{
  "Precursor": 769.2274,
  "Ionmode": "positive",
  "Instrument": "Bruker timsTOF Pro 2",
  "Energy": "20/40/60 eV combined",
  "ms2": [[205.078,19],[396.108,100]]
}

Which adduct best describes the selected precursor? [2M+Na]+. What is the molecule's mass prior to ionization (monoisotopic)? 373.1184. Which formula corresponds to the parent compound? C15H18F3N5OS.
